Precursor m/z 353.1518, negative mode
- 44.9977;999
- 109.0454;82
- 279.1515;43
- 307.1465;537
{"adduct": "[M+HCOO]-", "candidate_formulas": "C16H21FN2O3 (-0.1 ppm), C13H26Cl2N4 (+0.5 ppm), C12H20N8S (+1.4 ppm), C17H25O3P (-1.7 ppm); 14 CHNOPSFCl formulas within 5 ppm", "formula": "C16H21FN2O3", "fragments": "307.1465 C16H20FN2O3-; 279.1515 C15H20FN2O2-; 109.0454 C7H6F-", "rdbe": "7", "smiles": "Cc1ccc(CNC(=O)CN2CCCCC(O)C2=O)cc1F", "instrument": "Orbitrap ID-X", "collision_energy": "merged NCE 15/20/60"}
